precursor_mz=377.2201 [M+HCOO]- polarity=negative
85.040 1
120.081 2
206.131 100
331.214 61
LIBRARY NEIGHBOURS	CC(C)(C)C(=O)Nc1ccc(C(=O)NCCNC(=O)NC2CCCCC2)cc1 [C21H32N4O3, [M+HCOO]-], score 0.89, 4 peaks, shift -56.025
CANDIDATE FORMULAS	C18H28N4O2 (+2.0 ppm), C18H36OS2 (+3.4 ppm), C13H29ClN8 (+4.6 ppm), C16H27F3N4 (+9.4 ppm), C15H29F5N2 (-9.6 ppm); 14 CHNOPSFCl formulas within 10 ppm
FORMULA	C18H28N4O2
PRECURSOR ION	C19H29N4O4-
FRAGMENTS	331.214 C18H27N4O2-, 206.131 C11H16N3O-
SMILES	CC(N)c1ccc(C(=O)NCCNC(=O)NC2CCCCC2)cc1
NAME	4-(1-aminoethyl)-N-{2-[(cyclohexylcarbamoyl)amino]ethyl}benzamide
INSTRUMENT	Bruker timsTOF Pro 2
COLLISION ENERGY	20/40/60 eV combined
CCS	203.9
